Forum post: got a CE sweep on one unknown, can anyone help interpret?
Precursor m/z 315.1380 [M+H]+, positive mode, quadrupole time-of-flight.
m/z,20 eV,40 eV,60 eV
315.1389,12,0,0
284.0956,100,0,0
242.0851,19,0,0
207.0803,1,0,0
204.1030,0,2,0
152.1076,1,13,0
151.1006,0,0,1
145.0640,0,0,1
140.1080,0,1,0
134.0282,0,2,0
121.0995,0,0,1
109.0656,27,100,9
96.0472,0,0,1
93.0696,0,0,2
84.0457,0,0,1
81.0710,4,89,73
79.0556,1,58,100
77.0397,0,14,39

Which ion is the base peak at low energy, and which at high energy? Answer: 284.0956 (C13H18NO4S+) and 79.0556 (C6H7+), respectively.
FRAGMENTS	284.0956 C13H18NO4S+; 242.0851 C11H16NO3S+; 152.1076 C9H14NO+; 109.0656 C7H9O+; 81.0710 C6H9+; 79.0556 C6H7+; 77.0397 C6H5+
FORMULA	C14H22N2O4S
SMILES	CNC(=O)CC1CS(=O)(=O)CCN1C(=O)C#CC(C)(C)C
